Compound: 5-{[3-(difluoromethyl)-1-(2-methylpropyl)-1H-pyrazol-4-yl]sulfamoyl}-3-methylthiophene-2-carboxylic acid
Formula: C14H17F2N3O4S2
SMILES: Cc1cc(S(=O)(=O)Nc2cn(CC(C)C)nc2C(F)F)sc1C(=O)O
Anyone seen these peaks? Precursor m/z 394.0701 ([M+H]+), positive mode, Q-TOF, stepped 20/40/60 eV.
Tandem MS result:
394.0709 ... 100 / 234.0338 ... 61 / 190.0440 ... 45 / 290.0966 ... 28 / 310.1029 ... 17 /
254.0395 ... 13 / 338.0076 ... 12 / 246.1065 ... 11
